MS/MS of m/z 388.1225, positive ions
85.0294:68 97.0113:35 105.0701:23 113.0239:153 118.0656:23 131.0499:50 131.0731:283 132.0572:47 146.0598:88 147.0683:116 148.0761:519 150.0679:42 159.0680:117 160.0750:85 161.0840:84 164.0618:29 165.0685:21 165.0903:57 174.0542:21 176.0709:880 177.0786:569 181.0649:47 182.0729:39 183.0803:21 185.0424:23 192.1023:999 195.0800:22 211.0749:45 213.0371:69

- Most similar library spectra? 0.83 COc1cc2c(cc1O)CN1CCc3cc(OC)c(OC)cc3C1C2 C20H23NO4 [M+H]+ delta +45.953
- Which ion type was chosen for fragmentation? [M+H]+
- Formula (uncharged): C20H21NO5S
- Assign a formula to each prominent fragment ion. 192.1023 C11H14NO2+; 177.0786 C10H11NO2+; 176.0709 C10H10NO2+; 159.0680 C10H9NO+; 148.0761 C9H10NO+; 147.0683 C9H9NO+; 131.0731 C9H9N+; 113.0239 C5H5O3+
- Canonical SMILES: COc1cc2c(cc1OC)C(c1cccs1)N(C(=O)C1CC1C(=O)O)CC2
- Instrument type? Bruker timsTOF Pro 2
- Which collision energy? 60 eV
- CCS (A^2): 193.4
